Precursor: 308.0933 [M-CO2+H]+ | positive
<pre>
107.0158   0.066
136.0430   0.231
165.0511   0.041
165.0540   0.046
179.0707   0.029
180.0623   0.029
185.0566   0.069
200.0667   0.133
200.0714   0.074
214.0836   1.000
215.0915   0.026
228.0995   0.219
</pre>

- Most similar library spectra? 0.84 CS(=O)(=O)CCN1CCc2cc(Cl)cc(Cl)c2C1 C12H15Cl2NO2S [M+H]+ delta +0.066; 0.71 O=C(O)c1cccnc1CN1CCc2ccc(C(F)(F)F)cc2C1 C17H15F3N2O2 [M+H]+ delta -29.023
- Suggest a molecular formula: C14H16F3NO4S
- Identify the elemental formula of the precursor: C13H17F3NO2S+
- Which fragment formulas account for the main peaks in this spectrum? 228.0995 C12H13F3N+, 214.0836 C11H11F3N+, 200.0667 C10H9F3N+, 185.0566 C10H8F3+, 136.0430 C4H10NO2S+
- What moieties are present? carboxylic acid; sulfone; tertiary amine; benzene ring; trifluoromethyl
- Resolved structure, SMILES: O=C(O)CS(=O)(=O)CCN1CCc2ccc(C(F)(F)F)cc2C1
- Instrument: Bruker timsTOF Pro 2
- Which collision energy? 40 eV
- Collision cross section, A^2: 166.3
